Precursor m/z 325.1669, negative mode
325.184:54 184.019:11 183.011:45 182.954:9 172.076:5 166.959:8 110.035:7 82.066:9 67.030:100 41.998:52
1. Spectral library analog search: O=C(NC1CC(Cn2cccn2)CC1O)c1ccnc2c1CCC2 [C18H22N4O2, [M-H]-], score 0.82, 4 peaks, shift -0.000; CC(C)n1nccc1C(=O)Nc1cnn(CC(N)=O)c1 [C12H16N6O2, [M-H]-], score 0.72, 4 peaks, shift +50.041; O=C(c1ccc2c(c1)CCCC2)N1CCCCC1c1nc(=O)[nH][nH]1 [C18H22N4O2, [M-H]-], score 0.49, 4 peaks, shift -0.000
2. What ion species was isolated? [M-H]-
3. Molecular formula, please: C18H22N4O2
4. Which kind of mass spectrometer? Orbitrap ID-X
5. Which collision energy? 45% (normalized)
